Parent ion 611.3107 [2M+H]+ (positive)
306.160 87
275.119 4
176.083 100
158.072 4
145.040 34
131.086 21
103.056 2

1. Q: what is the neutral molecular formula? C19H19N3O
2. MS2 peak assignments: 306.160 C19H20N3O+, 176.083 C9H10N3O+, 145.040 C8H5N2O+
3. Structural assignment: O=C(c1cccc2cn[nH]c12)N(C)CC1(c2ccccc2)CC1
4. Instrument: Bruker timsTOF Pro 2
5. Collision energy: 40 eV
6. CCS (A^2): 234.4
